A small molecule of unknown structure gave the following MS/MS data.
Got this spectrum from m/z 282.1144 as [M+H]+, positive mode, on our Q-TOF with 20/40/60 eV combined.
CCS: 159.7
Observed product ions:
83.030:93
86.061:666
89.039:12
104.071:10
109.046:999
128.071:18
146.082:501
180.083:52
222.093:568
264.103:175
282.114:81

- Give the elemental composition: C14H16FNO4
- Structure, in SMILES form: O=C(Cc1cccc(F)c1)N1CCOCC1CC(=O)O
